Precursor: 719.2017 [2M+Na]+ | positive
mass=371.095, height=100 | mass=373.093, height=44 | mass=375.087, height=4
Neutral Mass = 348.1063
Formula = C18H21ClN2OS
Instrument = Bruker timsTOF Pro 2
Collision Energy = stepped 20/40/60 eV
Ccs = 254.8
